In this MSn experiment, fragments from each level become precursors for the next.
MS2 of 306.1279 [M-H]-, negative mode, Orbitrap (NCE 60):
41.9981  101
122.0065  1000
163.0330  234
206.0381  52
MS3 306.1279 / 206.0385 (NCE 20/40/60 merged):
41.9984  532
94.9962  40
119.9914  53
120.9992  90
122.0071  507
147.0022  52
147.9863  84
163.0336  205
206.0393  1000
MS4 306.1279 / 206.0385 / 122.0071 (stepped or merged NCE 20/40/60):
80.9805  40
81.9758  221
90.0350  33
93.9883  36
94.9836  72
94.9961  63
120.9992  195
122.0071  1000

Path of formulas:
C15H20N3O2S-, minus C6H12O gives C9H8N3OS-
{"formula": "C15H21N3O2S", "smiles": "Cc1nc(-c2c[nH]c(C(=O)NC(C)(C)C(C)(C)O)c2)cs1"}
